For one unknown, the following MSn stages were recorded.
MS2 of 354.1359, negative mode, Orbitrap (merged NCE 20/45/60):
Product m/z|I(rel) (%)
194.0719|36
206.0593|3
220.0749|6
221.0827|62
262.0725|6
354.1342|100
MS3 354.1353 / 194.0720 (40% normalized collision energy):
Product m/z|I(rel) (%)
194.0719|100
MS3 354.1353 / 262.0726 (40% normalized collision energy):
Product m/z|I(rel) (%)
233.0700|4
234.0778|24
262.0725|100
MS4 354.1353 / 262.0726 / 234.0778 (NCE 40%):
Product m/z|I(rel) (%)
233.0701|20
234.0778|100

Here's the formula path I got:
C21H16N5O-, minus C9H8N2O gives C12H8N3-
C21H16N5O-, minus C7H8 gives C14H8N5O-, minus CO gives C13H8N5-
ADDUCT: [M-H]-
FORMULA: C21H17N5O
SMILES: O=C1Nc2cc3[nH]nc(-c4ccncc4)c3cc2CN1Cc1ccccc1
